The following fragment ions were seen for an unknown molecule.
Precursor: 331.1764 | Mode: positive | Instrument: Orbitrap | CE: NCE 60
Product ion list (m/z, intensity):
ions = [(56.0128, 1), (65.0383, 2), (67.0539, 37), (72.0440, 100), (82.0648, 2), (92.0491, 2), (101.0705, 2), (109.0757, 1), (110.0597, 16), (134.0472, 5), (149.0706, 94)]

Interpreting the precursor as [M+H]+ gives M = 331.1764 - 1.0073, i.e. 330.1691 Da.
The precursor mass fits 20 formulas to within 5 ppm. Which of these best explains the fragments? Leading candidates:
C17H22N4O3 -0.2 ppm, 100%
C10H22N10OS -2.3 ppm, 100%
C12H23ClN8O +2.4 ppm, 100%
C11H23N8O2P +2.9 ppm, 100%
C14H23FN4O4 -3.7 ppm, 100%
Tied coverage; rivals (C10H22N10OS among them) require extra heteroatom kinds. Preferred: C17H22N4O3, -0.2 ppm, RDBE 9.
Can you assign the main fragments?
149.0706 C8H9N2O+, loss of C9H14N2O2
134.0472 C7H6N2O+, loss of C10H17N2O2
110.0597 C6H8NO+, loss of C11H15N3O2
72.0440 C3H6NO+, loss of C14H17N3O2
67.0539 C5H7+, loss of C12H16N4O3
The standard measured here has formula C17H22N4O3 and structure C1(C(=O)N(C)c2nc3ccccc3o2)CCN(C(=O)N(C)C)CC1.
